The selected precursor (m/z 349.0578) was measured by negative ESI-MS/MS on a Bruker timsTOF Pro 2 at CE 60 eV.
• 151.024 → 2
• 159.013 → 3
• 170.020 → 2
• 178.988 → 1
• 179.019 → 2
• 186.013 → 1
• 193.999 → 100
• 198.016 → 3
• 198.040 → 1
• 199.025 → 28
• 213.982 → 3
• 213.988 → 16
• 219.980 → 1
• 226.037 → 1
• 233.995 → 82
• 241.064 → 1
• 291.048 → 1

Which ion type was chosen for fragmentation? [M-H]-. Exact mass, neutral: 350.0645. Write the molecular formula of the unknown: C14H14ClF3N2O3. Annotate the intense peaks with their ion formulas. 233.995 C9H4ClF3NO-; 213.988 C9H3ClF2NO-; 193.999 C7H4ClF3N-. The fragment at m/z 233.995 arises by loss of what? C5H9NO2. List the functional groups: lactone, amide, tertiary amine, benzene ring, trifluoromethyl, aryl chloride. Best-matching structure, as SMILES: CN(CC(=O)Nc1ccc(Cl)c(C(F)(F)F)c1)C1CCOC1=O.
